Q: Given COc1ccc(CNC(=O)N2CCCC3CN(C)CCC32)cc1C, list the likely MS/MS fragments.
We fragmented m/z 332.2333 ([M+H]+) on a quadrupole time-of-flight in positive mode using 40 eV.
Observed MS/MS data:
strong (>30%): 135.0812 [C9H11O+]
medium (5-30%): 110.0970 [C7H12N+] 155.1551 [C9H19N2+] 181.1345 [C10H17N2O+]
weak (<5%): 70.0655 [C4H8N+] 91.0546 [C7H7+] 124.1126 [C8H14N+]
